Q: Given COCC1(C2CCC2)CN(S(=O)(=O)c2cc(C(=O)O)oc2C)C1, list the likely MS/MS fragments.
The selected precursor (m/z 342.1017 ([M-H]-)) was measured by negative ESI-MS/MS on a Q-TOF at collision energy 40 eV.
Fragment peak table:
- 65.0043 8 [C4HO-]
- 66.0353 3
- 77.9660 28 [NO2S-]
- 80.0271 21 [C5H4O-]
- 81.0346 10 [C5H5O-]
- 100.9702 7
- 143.9881 24 [C5H4O3S-]
- 144.9960 18 [C5H5O3S-]
- 172.0073 3 [C6H6NO3S-]
- 218.0851 8 [C9H16NO3S-]
- 270.0801 8 [C12H16NO4S-]
- 298.1139 100 [C14H20NO4S-]
